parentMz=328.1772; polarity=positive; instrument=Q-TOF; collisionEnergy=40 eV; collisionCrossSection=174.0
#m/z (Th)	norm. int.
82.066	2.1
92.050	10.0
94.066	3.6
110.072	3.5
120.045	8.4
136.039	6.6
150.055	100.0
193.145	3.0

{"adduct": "[M+H]+", "formula": "C17H21N5O2", "name": "N-[1-(2-methoxy-6-methylpyridine-3-carbonyl)piperidin-4-yl]pyridazin-3-amine", "smiles": "COc1nc(C)ccc1C(=O)N1CCC(Nc2cccnn2)CC1"}
